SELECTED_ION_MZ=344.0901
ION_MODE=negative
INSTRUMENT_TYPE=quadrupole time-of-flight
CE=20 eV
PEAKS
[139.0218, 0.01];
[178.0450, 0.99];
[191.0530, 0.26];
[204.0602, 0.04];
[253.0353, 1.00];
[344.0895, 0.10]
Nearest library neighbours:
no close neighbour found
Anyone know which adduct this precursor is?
[M-H]-
So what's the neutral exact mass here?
345.0970
Candidate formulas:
C17H19N3OS2 (+1.2 ppm), C19H20ClNOS (+5.7 ppm), C13H17ClFN5O3 (-8.7 ppm), C14H15N7O2S (-9.9 ppm); 77 CHNOPSFCl formulas within 10 ppm
Candidate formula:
C17H19N3OS2
Note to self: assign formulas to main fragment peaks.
253.0353 C10H11N3OS2-, 204.0602 C10H10N3S-, 178.0450 C8H8N3S-
Identify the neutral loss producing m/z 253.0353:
C7H7
Connectivity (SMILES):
c1ccccc1CS(=O)CCNc1nc(C)nc2scc(C)c12
